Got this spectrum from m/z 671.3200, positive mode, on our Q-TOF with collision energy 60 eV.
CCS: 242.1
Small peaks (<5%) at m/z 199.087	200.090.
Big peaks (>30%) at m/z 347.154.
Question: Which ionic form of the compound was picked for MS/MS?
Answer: [2M+Na]+
Question: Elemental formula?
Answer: C17H22F2N2O2
Question: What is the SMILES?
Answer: CC(=O)N1CCCC1C(=O)NC(C)CCc1ccc(F)c(F)c1
